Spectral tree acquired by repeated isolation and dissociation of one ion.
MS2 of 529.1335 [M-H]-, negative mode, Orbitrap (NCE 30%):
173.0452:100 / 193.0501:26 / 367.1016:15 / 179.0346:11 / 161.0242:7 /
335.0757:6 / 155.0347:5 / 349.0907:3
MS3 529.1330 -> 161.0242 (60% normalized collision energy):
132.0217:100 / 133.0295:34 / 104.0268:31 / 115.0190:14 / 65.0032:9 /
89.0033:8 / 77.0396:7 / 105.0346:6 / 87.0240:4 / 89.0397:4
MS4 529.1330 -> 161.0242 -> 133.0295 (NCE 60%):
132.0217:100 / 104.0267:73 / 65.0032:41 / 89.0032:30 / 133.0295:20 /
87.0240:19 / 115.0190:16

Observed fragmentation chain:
C26H25O12- -(C17H20O9)-> C9H5O3- -(CO)-> C8H5O2-
FORMULA: C26H26O12
SMILES: COc1ccc(C=CC(=O)OC2C(O)CC(O)(C(=O)O)CC2OC(=O)C=Cc2ccc(O)c(O)c2)cc1O
